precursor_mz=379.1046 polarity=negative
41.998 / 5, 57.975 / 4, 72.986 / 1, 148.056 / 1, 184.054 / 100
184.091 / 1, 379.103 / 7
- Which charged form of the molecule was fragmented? [M-H]-
- What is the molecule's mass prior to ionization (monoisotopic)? 380.1119
- Formula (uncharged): C17H18F2N4O2S
- Main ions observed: 41.998 CNO-
- What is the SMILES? O=C(Nc1nnc(C2CCOCC2)s1)NC1CC1c1c(F)cccc1F
- Which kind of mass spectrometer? Orbitrap ID-X
- CE: 20% (normalized)
